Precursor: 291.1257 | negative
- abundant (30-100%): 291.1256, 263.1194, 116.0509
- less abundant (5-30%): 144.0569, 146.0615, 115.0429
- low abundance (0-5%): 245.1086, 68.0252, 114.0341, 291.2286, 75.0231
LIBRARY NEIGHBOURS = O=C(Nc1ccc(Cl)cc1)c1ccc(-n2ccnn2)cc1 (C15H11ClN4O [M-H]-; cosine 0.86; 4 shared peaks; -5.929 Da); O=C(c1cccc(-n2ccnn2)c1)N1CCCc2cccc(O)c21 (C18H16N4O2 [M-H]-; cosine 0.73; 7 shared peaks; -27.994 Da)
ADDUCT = [M-H]-
NEUTRAL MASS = 292.1324
FORMULA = C17H16N4O
PRECURSOR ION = C17H15N4O-
FRAGMENTS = 146.0615 C9H8NO-, 144.0569 C8H6N3-, 116.0509 C8H6N-
RDBE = 12
SMILES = Cc1ccc(C)c(NC(=O)c2cccc(-n3ccnn3)c2)c1
INSTRUMENT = Bruker timsTOF Pro 2
COLLISION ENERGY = 20/40/60 eV combined
CCS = 175.1
